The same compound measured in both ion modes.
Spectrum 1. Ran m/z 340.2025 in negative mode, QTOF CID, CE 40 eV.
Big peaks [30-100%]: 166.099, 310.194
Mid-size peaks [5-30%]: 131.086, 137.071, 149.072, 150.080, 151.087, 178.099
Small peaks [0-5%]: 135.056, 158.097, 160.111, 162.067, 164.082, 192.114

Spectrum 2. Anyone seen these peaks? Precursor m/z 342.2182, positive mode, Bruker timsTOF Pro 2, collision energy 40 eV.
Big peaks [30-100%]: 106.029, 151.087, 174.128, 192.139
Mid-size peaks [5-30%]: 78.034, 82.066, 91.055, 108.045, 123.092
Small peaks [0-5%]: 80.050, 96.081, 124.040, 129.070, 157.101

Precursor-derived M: 341.2098 from 340.2025 as [M-H]-; 341.2109 from 342.2182 as [M+H]+.
Formula	C20H27N3O2
Fragments	from the [M+H]+ precursor, 192.139 C12H18NO+; 174.128 C12H16N+; 151.087 C8H11N2O+; 106.029 C6H4NO+; 91.055 C7H7+
Smiles	CN(C)C(=O)c1ccc(CN2CCCC(CO)(c3ccccc3)C2)[nH]1
